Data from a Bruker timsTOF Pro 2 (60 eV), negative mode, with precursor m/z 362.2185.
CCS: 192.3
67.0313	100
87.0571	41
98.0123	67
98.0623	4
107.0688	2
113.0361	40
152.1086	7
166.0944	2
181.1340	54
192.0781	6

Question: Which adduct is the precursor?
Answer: [M-H]-
Question: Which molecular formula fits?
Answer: C18H29N5O3
Question: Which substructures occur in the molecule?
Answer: amide; pyrazole
Question: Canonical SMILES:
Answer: CC(C(=O)N(C)CC(=O)NC(CC(N)=O)C1CCCCC1)n1cccn1
